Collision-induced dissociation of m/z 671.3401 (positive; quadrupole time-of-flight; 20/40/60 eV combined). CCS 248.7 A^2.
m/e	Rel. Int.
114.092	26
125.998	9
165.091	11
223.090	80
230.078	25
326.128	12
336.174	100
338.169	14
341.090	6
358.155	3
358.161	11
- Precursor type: [2M+H]+
- Exact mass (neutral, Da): 335.1667
- Determine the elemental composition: C17H25N3O2S
- Main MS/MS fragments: 336.174 C17H26N3O2S+, 223.090 C11H15N2OS+, 114.092 C6H12NO+
- Propose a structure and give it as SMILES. CC(=O)N(C1CCC1)C1CCCN(C(=O)c2csnc2C)CC1
